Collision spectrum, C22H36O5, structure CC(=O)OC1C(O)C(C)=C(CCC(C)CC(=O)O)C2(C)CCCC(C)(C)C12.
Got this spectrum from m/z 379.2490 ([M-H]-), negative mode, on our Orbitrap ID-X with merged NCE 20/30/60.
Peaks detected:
M/Z;Int.
59.013;450
135.031;33
181.086;38
287.200;42
319.226;999
379.247;429
